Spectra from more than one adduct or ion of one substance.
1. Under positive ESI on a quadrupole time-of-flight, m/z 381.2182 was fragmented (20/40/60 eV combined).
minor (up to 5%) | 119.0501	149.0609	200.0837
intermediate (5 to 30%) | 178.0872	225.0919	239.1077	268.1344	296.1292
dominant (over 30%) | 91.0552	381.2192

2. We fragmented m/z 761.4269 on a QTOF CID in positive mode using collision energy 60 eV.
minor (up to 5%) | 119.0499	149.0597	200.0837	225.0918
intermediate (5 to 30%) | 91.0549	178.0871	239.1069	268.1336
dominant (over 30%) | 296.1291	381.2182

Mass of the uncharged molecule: 380.2109 from 381.2182 as [M+H]+, 380.2098 from 761.4269 as [2M+H]+.
1. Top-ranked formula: C23H28N2O3
2. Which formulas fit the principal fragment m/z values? from the [2M+H]+ precursor, 381.2182 C23H29N2O3+, 296.1291 C18H18NO3+, 268.1336 C17H18NO2+, 178.0871 C10H12NO2+, 91.0549 C7H7+
3. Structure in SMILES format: c1cc(C(=O)N(C)Cc2ccc3c(c2)OCCO3)ccc1CN1CCCCC1
